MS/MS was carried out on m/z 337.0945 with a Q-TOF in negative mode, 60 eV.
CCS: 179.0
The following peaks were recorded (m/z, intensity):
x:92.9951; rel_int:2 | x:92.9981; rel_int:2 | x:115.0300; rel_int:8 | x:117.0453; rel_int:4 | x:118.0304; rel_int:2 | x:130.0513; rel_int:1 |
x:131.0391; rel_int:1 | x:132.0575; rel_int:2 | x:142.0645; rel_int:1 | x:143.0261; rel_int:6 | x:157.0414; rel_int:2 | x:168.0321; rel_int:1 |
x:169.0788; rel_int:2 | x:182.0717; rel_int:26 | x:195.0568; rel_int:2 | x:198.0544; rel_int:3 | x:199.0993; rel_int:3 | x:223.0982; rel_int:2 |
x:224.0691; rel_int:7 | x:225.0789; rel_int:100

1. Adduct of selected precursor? [M-H]-
2. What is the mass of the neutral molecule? 338.1015
3. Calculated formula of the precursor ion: C17H13N4O4-
4. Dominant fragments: 225.0789 C12H9N4O-; 199.0993 C11H11N4-; 198.0544 C12H8NO2-; 182.0717 C11H8N3-
5. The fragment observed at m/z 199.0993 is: C11H11N4-
6. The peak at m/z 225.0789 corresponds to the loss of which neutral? C5H4O3
7. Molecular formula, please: C17H14N4O4
8. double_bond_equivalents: 13
9. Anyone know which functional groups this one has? carboxylic acid; amide; benzene ring; furan
10. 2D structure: O=C(O)c1ccc(C(=O)Nc2cccc(-c3nc(C4CC4)n[nH]3)c2)o1
